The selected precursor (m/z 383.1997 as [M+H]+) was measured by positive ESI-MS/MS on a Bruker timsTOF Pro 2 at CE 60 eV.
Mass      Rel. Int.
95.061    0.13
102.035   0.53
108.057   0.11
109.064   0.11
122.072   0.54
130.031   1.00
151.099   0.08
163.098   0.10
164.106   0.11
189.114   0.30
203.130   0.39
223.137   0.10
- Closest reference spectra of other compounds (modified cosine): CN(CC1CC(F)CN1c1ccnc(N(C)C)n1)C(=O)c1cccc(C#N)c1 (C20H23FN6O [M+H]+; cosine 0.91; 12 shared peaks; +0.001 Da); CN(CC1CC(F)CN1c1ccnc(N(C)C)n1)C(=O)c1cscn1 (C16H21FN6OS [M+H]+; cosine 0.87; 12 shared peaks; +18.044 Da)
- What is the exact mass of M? 382.1917
- Give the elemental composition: C20H23FN6O
- Determine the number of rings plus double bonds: 12
- Structure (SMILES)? CN(CC1CC(F)CN1c1ccnc(N(C)C)n1)C(=O)c1ccc(C#N)cc1
